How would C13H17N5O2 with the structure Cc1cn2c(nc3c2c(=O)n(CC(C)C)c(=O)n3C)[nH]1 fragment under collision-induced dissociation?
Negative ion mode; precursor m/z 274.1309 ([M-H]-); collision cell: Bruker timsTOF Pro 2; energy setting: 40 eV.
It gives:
106.041:26 120.057:44 132.044:21 145.051:4 147.068:100 160.039:29 175.063:90 188.059:10 188.070:6 203.046:11 216.055:11 217.061:17 218.069:20 231.076:9 259.107:25 274.132:45
